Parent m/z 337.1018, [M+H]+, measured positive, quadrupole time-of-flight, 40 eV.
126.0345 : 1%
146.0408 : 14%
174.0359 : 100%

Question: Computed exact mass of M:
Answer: 336.0944
Question: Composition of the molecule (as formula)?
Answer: C16H17FN2O3S
Question: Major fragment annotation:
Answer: 174.0359 C10H5FNO+, 146.0408 C9H5FN+
Question: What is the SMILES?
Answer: c1ccnc2c(C(=O)N3CCC(C)S(=O)(=O)CC3)cc(F)cc12
Question: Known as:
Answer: 4-(6-fluoroquinoline-8-carbonyl)-7-methyl-1lambda6,4-thiazepane-1,1-dione
